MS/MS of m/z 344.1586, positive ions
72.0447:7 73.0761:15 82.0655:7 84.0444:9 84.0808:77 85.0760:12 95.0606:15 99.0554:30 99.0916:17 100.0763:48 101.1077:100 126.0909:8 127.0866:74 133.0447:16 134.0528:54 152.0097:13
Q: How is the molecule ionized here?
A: [M+H]+
Q: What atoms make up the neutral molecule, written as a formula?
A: C16H20F3N3O2
Q: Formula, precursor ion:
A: C16H21F3N3O2+
Q: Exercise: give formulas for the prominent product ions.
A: 127.0866 C6H11N2O+; 101.1077 C5H13N2+; 100.0763 C5H10NO+; 99.0916 C5H11N2+; 99.0554 C4H7N2O+; 95.0606 C5H7N2+; 84.0808 C5H10N+; 73.0761 C3H9N2+
Q: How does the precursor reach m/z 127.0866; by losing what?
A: C10H10F3NO
Q: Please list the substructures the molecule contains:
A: amide; urea; benzene ring; aryl fluoride
Q: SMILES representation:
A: CC(=O)N1CCCN(C(=O)NCCc2cc(F)c(F)c(F)c2)CC1
Q: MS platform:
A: Bruker timsTOF Pro 2
Q: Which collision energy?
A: 60 eV
Q: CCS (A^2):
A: 168.3
